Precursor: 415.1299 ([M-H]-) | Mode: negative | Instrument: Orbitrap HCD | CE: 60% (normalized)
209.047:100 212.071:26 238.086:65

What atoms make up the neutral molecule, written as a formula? C24H20N2O5
Note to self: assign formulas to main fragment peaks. 212.071 C13H10NO2-
What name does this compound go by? N-(1,3-BENZODIOXOL-5-YLMETHYL)-10-ETHYL-11-OXO-10,11-DIHYDRODIBENZO[B,F][1,4]OXAZEPINE-8-CARBOXAMIDE
Enter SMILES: CCN1C(=O)c2ccccc2Oc2ccc(C(=O)NCc3ccc4c(c3)OCO4)cc21
